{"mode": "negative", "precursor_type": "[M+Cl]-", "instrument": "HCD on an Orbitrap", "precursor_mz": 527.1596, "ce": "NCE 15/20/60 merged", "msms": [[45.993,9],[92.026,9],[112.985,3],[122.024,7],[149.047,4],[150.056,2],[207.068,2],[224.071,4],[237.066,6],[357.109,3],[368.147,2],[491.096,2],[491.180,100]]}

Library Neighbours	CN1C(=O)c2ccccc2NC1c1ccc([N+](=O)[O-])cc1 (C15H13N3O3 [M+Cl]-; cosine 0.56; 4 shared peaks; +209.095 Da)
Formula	C27H28N2O7
Smiles	COCCOC(=O)C1=C(C)NC(C)=C(C(=O)OCC=Cc2ccccc2)C1c1cccc([N+](=O)[O-])c1
Name	cilnidipine
